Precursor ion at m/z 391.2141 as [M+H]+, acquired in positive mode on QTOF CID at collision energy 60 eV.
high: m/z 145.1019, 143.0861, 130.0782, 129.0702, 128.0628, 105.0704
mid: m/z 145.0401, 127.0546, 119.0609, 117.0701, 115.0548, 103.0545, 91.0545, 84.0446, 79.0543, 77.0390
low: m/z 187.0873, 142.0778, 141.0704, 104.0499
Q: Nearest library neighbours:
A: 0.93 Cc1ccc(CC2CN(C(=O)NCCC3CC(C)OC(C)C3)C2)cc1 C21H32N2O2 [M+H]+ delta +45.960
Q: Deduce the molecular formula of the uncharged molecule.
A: C23H26N4O2
Q: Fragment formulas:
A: 145.1019 C11H13+; 143.0861 C11H11+; 130.0782 C10H10+; 128.0628 C10H8+; 105.0704 C8H9+
Q: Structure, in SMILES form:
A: Cc1ccc(CC2CN(C(=O)NCC(C)c3nc(-c4ccccc4)no3)C2)cc1
Q: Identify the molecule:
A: 3-[(4-methylphenyl)methyl]-N-[2-(3-phenyl-1,2,4-oxadiazol-5-yl)propyl]azetidine-1-carboxamide
